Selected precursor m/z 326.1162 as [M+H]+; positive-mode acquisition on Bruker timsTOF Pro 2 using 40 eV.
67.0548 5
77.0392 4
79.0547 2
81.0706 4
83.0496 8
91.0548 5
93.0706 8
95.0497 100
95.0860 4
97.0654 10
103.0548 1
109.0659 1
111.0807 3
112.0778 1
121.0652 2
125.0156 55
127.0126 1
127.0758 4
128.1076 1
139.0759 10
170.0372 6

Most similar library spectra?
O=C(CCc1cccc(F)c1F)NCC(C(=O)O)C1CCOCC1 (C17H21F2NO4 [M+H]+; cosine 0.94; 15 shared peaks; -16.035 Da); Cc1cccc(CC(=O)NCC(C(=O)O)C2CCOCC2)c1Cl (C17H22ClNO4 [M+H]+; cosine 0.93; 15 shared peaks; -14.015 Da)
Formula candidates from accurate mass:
C9H20ClN7O2S (+0.5 ppm), C16H20ClNO4 (+2.6 ppm), C14H17ClFN5O (-5.1 ppm), C10H21ClN5O3P (+5.8 ppm), C10H20F4NO4P (+7.1 ppm); 54 CHNOPSFCl formulas within 10 ppm
Q: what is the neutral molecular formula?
C16H20ClNO4
Fragmentation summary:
139.0759 C8H11O2+; 125.0156 C7H6Cl+; 97.0654 C6H9O+; 95.0497 C6H7O+; 93.0706 C7H9+
Structural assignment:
C(CNC(=O)Cc1ccccc1Cl)(C(=O)O)C1CCOCC1
